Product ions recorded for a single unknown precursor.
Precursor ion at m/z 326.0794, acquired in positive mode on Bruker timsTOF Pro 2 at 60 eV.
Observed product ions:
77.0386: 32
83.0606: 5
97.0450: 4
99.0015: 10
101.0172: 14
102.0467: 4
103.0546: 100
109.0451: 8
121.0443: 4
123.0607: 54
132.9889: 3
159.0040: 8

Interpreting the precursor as [M+H]+ gives M = 326.0794 - 1.0073, i.e. 325.0721 Da.
formula_candidates=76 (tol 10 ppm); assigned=C14H16FN3OS2; error=+0.7 ppm; rdbe=8
My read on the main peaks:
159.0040 C5H7N2S2+, loss of C9H10FNO
123.0607 C8H8F+, loss of C6H9N3OS2
109.0451 C7H6F+, loss of C7H11N3OS2; fluorobenzyl
103.0546 C8H7+, loss of C6H10FN3OS2
101.0172 C3H5N2S+, loss of C11H12FNOS
99.0015 C3H3N2S+, loss of C11H14FNOS
77.0386 C6H5+, loss of C8H12FN3OS2; phenyl
Parts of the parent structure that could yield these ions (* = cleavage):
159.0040 *C(C)Sc1nnc(C)s1
123.0607 *CCc1ccc(F)cc1
109.0451 *Cc1ccc(F)cc1
103.0546 *CCc1ccc(*)cc1
The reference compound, Cc1nnc(SC(C)C(=O)NCCc2ccc(F)cc2)s1, has the formula C14H16FN3OS2.
